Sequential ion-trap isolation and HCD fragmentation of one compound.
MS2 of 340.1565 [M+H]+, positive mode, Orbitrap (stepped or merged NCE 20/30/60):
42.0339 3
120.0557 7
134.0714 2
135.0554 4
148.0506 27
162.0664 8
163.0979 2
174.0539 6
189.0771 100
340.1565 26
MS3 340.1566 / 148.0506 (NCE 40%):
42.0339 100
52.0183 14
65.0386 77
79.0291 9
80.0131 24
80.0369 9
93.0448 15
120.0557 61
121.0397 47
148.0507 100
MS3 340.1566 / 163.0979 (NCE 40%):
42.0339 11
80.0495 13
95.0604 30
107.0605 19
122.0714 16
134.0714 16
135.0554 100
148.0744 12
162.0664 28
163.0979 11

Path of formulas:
C18H19FN5O+, minus C10H8FNO gives C8H11N4+
Determine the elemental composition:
C18H18FN5O
Candidate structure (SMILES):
N(C(=O)c1cn(C)nc1-c1cnn(C)c1)c1ccc(F)c(C2CC2)c1
